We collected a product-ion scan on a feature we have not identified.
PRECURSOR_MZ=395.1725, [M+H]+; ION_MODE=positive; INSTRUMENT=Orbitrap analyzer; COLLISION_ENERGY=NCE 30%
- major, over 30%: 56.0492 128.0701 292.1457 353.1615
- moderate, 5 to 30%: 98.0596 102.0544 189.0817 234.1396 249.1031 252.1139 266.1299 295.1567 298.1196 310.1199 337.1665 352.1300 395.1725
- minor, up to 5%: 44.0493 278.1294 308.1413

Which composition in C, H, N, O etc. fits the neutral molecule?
C18H23FN4O5
Report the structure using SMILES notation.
O=C(CO)N1CCN(c2ccc(N3CC(CNC(C)=O)OC3=O)cc2F)CC1
Putative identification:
Eperezolid
